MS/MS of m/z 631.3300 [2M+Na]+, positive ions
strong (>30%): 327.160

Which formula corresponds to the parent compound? C16H21FN4O
Instrument: Bruker timsTOF Pro 2
Which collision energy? 20 eV
Collision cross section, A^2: 243.3
